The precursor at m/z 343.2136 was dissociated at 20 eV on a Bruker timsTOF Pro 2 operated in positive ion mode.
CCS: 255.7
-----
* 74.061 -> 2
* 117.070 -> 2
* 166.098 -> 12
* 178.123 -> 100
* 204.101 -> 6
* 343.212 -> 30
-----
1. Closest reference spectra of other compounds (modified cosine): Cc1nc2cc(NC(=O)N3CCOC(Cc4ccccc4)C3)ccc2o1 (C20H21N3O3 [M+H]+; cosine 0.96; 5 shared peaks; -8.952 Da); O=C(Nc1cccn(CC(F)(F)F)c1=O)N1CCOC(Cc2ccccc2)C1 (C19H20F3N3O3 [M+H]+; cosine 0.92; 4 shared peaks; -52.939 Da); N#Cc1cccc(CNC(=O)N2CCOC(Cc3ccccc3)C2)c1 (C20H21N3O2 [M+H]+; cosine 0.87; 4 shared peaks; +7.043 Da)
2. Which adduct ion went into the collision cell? [M+H]+
3. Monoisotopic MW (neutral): 342.2056
4. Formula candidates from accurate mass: C19H26N4O2 (+2.2 ppm), C14H26F4N4O (+6.0 ppm), C12H23FN10O (+6.7 ppm); 33 CHNOPSFCl formulas within 10 ppm
5. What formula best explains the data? C19H26N4O2
6. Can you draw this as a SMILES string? Cc1[nH]ncc1CCCNC(=O)N1CCOC(Cc2ccccc2)C1
